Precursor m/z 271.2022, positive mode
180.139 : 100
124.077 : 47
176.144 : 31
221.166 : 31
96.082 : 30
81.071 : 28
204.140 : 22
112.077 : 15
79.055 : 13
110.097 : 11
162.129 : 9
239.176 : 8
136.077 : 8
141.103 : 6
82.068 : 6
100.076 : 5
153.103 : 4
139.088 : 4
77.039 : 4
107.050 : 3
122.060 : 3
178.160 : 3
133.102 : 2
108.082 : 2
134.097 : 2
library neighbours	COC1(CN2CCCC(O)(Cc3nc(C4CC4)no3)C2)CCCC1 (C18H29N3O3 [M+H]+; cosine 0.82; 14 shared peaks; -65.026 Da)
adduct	[M+H]+
neutral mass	270.1943
candidate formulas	C14H26N2O3 (+2.1 ppm), C12H23FN6 (-7.0 ppm), C7H23FN8O2 (+7.9 ppm), C14H26F4 (-7.9 ppm)
formula	C14H26N2O3
precursor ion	C14H27N2O3+
rdbe	3
groups	amide, alcohol, methoxy, tertiary amine, piperidine
smiles	COC1(CN2CCCC(O)(CC(N)=O)C2)CCCC1
instrument	Bruker timsTOF Pro 2
collision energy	40 eV
ccs	161.6
